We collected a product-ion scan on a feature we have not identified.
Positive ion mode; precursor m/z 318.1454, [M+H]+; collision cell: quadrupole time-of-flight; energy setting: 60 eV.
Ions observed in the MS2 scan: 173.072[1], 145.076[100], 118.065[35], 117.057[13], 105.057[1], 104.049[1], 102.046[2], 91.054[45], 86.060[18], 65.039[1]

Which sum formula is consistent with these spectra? C16H19N3O4. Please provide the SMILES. O=C(O)CC1COCCN1C(=O)Cc1nn(C)c2ccccc12.
